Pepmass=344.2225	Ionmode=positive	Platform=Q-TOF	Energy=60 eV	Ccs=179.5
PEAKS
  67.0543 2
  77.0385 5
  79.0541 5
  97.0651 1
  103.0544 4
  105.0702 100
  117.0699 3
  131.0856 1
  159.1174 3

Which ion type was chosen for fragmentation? [M+H]+. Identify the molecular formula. C21H29NO3. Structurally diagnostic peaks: 77.0385 = phenyl. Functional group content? amide, benzene ring, morpholine. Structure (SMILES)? Cc1ccccc1C1(C(=O)N2CCOC3(CCOCC3)C2)CCCC1.
